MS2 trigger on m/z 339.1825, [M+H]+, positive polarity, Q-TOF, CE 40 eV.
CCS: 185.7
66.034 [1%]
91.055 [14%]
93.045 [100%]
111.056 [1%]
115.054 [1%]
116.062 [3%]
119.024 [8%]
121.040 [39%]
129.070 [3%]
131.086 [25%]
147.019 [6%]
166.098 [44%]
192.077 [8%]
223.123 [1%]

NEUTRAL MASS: 338.1743
CANDIDATE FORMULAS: C19H22N4O2 (+2.8 ppm), C18H26O6 (+6.8 ppm), C12H27N4O5P (+9.8 ppm); 37 CHNOPSFCl formulas within 10 ppm
FORMULA: C19H22N4O2
PRECURSOR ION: C19H23N4O2+
FRAGMENTS: 192.077 C9H10N3O2+, 166.098 C8H12N3O+, 147.019 C7H3N2O2+, 131.086 C10H11+, 121.040 C6H5N2O+, 119.024 C6H3N2O+, 93.045 C5H5N2+, 91.055 C7H7+
DIAGNOSTIC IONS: 91.055 = benzyl/tropylium
RDBE: 11
SMILES: CN(C)C(=O)c1cc(NC(=O)NC(c2ccccc2)C2CC2)ccn1
